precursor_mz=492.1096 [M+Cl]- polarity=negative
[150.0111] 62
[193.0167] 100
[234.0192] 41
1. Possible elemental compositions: C23H24ClN3O5 (-0.5 ppm), C15H24N9O4PS (-1.7 ppm), C16H29ClF5N3S2 (-2.1 ppm), C17H27F3N3O4PS (-2.2 ppm), C18H33Cl2N3O2S2 (+2.3 ppm); 134 CHNOPSFCl formulas within 5 ppm
2. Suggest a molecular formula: C23H24ClN3O5
3. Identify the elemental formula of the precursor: C23H24Cl2N3O5-
4. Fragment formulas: 193.0167 C9H6ClN2O-; 150.0111 C8H5ClN-
5. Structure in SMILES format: O=C(NC(Cc1ccccc1)C(O)C(=O)N1CC(O)C(O)C1)c1cc2cc(Cl)ccc2[nH]1
6. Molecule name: Ingliforib
7. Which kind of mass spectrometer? Orbitrap ID-X
8. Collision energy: NCE 60%
